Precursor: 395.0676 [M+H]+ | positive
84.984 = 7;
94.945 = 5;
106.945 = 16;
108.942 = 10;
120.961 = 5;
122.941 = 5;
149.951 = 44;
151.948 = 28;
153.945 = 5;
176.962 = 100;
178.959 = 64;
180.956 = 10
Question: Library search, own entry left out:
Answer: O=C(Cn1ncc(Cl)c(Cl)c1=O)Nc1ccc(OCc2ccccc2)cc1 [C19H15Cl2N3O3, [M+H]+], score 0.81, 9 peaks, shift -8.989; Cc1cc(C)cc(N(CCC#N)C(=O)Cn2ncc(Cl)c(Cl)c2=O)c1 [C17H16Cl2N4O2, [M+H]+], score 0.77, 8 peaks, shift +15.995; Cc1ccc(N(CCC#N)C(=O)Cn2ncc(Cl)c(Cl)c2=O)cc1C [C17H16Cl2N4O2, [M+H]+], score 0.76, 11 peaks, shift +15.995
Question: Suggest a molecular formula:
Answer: C17H16Cl2N4O3
Question: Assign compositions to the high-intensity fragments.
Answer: 176.962 C5H3Cl2N2O+
Question: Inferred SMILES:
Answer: CCOc1ccc(N(CCC#N)C(=O)Cn2ncc(Cl)c(Cl)c2=O)cc1
Question: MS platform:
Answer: Bruker timsTOF Pro 2
Question: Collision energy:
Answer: 60 eV
Question: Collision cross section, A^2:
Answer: 187.1
